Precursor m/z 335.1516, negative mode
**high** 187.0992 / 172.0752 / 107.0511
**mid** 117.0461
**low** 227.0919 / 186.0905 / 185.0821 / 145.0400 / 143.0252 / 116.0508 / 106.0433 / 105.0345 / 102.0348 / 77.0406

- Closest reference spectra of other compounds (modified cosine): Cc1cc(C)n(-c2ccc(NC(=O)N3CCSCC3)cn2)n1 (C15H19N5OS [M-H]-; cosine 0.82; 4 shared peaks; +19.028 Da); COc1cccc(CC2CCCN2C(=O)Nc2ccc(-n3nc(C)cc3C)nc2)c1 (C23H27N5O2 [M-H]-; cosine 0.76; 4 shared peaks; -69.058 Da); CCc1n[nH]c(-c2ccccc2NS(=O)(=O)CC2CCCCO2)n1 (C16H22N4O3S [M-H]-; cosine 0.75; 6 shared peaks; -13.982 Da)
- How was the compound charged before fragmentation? [M-H]-
- Possible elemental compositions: C19H20N4O2 (+0.7 ppm), C11H24N6O4S (+2.7 ppm), C10H23F3N4O5 (-9.5 ppm); 44 CHNOPSFCl formulas within 10 ppm
- Elemental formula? C19H20N4O2
- What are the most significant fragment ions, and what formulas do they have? 187.0992 C10H11N4-, 107.0511 C7H7O-, 105.0345 C7H5O-
- Proposed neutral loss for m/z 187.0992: C9H8O2
- Putative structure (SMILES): CCc1n[nH]c(-c2ccccc2NC(=O)COc2ccc(C)cc2)n1
- Instrument: Bruker timsTOF Pro 2
- Energy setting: 60 eV
- Collision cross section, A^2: 185.6
